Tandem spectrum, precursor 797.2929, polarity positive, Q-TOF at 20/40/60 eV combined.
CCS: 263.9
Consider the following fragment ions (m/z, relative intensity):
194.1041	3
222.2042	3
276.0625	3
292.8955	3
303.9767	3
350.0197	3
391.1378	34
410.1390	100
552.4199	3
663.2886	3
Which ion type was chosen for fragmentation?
[2M+Na]+
Which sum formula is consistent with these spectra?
C19H19F2N5O2
Unsaturation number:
12
Structure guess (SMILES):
O=C(c1c[nH]nc1-c1cccc(OC(F)F)c1)N1CCC(c2ccn[nH]2)CC1
